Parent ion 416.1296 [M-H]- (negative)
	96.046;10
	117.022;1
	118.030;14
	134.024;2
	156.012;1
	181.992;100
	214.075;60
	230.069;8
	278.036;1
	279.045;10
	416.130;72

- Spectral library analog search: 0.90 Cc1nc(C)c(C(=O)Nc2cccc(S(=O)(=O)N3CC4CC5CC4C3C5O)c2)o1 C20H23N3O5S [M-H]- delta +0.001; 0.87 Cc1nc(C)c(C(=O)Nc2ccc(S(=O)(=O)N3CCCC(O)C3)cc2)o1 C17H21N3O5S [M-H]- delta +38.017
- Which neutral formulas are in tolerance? C15H26F2NO8P (+1.1 ppm), C20H23N3O5S (+2.5 ppm), C13H20FN9O4S (+6.2 ppm), C17H24ClF4NO4 (+9.3 ppm); 167 CHNOPSFCl formulas within 10 ppm
- Elemental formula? C20H23N3O5S
- Fragment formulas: 279.045 C12H11N2O4S-; 181.992 C7H4NO3S-; 118.030 C7H4NO-; 96.046 C5H6NO-
- Proposed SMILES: Cc1nc(C)c(C(=O)Nc2ccc(S(=O)(=O)N3CC4CC5CC4C3C5O)cc2)o1
- Instrument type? Bruker timsTOF Pro 2
- CE: 40 eV
- Collision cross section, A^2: 202.3
